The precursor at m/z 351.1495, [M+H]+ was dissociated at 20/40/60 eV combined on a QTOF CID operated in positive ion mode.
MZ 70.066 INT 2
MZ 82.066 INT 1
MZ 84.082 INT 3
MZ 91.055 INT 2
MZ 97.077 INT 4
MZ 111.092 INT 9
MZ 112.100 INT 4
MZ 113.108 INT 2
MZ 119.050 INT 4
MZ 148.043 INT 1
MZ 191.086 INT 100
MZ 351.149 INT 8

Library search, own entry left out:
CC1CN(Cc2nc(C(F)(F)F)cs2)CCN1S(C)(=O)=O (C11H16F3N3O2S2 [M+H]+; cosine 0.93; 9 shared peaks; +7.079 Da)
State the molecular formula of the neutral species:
C16H22N4O3S
Structural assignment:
Cc1ccccc1-c1nc(CN2CCN(S(C)(=O)=O)C(C)C2)no1
